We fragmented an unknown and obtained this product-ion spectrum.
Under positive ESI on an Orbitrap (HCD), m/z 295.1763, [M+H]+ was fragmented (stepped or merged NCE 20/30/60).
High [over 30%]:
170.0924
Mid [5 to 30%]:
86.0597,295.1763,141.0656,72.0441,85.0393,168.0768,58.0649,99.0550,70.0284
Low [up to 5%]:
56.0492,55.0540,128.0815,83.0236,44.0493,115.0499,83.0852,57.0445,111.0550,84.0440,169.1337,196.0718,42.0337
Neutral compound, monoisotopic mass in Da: 294.1692. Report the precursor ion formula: C14H23N4O3+. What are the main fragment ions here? 170.0924 C7H12N3O2+, 168.0768 C7H10N3O2+, 141.0656 C6H9N2O2+, 99.0550 C4H7N2O+, 86.0597 C4H8NO+, 85.0393 C3H5N2O+, 72.0441 C3H6NO+, 58.0649 C3H8N+. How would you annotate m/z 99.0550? C4H7N2O+. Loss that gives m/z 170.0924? C7H11NO. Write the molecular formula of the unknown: C14H22N4O3. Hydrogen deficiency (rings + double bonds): 6. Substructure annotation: urea, morpholine. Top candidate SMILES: Cc1nnc(C2CN(C(=O)NCC3CCCC3)CCO2)o1.
